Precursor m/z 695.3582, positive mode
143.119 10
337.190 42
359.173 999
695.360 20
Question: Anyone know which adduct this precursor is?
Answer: [2M+Na]+
Question: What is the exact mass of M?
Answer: 336.1838
Question: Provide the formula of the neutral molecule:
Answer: C21H24N2O2
Question: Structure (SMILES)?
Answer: N1(C(C)=O)CCCN(C(=O)C2CC2c2ccc3ccccc3c2)CC1
Question: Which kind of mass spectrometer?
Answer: Bruker timsTOF Pro 2
Question: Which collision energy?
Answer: 20/40/60 eV combined
Question: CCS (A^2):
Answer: 269.4
